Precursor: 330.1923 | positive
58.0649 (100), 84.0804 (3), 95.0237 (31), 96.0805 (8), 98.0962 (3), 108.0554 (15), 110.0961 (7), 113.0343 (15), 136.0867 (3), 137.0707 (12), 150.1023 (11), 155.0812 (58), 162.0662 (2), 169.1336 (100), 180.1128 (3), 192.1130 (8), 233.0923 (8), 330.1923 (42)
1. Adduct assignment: [M+H]+
2. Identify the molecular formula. C17H23N5O2
3. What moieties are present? amide; tertiary amine; pyridine; piperidine
4. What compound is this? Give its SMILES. CC(=O)NCC1CCCN(Cc2noc(-c3cncc(C)c3)n2)C1
5. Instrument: Orbitrap ID-X
6. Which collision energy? NCE 20/30/60 merged
